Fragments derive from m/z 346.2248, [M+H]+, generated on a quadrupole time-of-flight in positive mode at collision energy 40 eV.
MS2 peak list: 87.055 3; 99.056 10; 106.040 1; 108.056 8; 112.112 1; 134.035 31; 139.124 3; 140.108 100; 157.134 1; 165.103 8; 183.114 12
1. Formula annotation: C18H27N5O2
2. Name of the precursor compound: 3-(1-tert-butyl-4-cyano-1H-pyrrol-2-yl)-1-[2-(2-oxoazepan-1-yl)ethyl]urea
3. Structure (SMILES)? C1CCCCC(=O)N1CCNC(=O)Nc1cc(C#N)cn1C(C)(C)C
